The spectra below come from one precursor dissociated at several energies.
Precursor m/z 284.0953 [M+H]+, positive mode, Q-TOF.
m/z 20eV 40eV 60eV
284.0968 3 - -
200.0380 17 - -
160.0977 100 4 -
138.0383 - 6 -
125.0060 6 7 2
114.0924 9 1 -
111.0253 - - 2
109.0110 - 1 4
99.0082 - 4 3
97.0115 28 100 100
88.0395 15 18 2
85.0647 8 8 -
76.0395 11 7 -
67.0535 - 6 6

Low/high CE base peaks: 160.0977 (C7H14NO3+) / 97.0115 (C5H5S+).
FORMULA: C13H17NO4S
SMILES: O=C(O)CN(C(=O)Cc1cccs1)C1CCOCC1
